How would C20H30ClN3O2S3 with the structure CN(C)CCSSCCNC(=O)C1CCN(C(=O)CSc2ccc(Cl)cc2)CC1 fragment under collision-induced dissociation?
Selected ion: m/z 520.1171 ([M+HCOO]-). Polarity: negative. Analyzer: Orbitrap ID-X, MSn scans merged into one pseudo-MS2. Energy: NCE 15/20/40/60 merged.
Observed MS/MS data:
major (>30%) at m/z 142.9725 [C6H4ClS-], 371.0643.
moderate (5-30%) at m/z 44.9977, 64.9521 [HS2-], 79.9573 [O3S-], 94.9806, 127.0874 [C6H11N2O-], 182.9672 [C8H4ClOS-], 369.0493 [C16H18ClN2O2S2-], 520.1146.
minor (<5%) at m/z 41.9983 [CNO-], 63.9442 [S2-].
